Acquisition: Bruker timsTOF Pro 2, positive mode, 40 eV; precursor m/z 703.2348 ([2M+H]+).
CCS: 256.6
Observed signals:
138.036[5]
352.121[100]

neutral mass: 351.1132
formula: C18H14FN5O2
